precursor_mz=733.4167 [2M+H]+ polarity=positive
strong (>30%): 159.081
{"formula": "C21H26N4O2", "fragments": "159.081 C11H11O+", "groups": "lactam; secondary amine; benzene ring; furan; pyrazole", "smiles": "Cc1cc2cc(CNCC3CC(=O)N(C)C3c3cnn(C)c3)oc2cc1C", "instrument": "Bruker timsTOF Pro 2", "collision_energy": "60 eV", "ccs": "273.8"}
